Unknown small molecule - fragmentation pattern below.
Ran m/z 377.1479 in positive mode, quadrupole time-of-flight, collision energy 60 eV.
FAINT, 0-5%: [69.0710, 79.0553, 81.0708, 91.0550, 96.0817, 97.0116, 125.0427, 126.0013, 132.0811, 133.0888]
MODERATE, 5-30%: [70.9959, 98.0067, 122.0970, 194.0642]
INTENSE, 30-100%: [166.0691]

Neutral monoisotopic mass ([M+H]+): 377.1479 - 1.0073 = 376.1406 Da
Tolerance 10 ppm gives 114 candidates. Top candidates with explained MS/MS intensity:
C13H19F3N8S +0.2 ppm, 100%
C17H20F4N2O3 -1.0 ppm, 100%
C20H19F3N2O2 +2.0 ppm, 100%
C14H24N4O6S -2.7 ppm, 100%
C18H24N4OS2 +3.9 ppm, 100%
Tied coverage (C18H24N4OS2 / C13H19F3N8S). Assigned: C18H24N4OS2 | +3.9 ppm | RDBE 9
Given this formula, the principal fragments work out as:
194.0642 C10H12NOS+, loss of C8H13N3S
166.0691 C9H12NS+, loss of C9H13N3OS
126.0013 C5H4NOS+, loss of C13H21N3S
98.0067 C4H4NS+, loss of C14H21N3OS
So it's Cc1csc(N2CCN(C(=O)c3sc(C4CCCC4)nc3C)CC2)n1, which fits C18H24N4OS2.
